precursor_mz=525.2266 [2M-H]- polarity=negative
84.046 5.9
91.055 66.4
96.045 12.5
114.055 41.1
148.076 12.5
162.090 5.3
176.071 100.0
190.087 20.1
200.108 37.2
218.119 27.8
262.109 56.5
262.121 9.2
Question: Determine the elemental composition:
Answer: C14H17NO4
Question: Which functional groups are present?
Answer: carboxylic acid, amide, benzene ring
Question: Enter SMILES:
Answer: O=C(O)c1cccc(CCNC(=O)C2CCCO2)c1
Question: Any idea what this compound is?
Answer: 3-{2-[(oxolan-2-yl)formamido]ethyl}benzoic acid
Question: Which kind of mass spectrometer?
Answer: Bruker timsTOF Pro 2
Question: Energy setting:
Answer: 60 eV
